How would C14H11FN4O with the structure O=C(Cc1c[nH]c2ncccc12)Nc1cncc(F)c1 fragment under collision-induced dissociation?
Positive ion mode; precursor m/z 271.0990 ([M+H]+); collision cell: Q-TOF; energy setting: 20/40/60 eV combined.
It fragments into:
tall (30-100%) at m/z 131.061 [C8H7N2+], 139.031 [C6H4FN2O+], 271.099 [C14H12FN4O+].
medium (5-30%) at m/z 104.049, 113.051 [C5H6FN2+], 133.076 [C8H9N2+].
short (0-5%) at m/z 77.038, 78.034 [C5H4N+], 96.025 [C5H3FN+], 159.055 [C9H7N2O+].
Collision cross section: 169.3
